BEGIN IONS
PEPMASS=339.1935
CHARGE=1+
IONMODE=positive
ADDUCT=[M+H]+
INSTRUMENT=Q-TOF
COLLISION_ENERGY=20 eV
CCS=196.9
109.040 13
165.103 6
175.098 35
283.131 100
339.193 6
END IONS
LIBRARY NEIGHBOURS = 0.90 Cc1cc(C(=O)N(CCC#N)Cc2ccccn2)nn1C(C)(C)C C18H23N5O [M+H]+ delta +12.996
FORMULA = C18H22N6O
FRAGMENTS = 283.131 C14H15N6O+, 175.098 C9H11N4+, 165.103 C9H13N2O+, 109.040 C5H5N2O+
SMILES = Cc1cc(C(=O)Nc2cccc(-c3ncn(C)n3)c2)nn1C(C)(C)C
NAME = 1-tert-butyl-5-methyl-N-[3-(1-methyl-1H-1,2,4-triazol-3-yl)phenyl]-1H-pyrazole-3-carboxamide
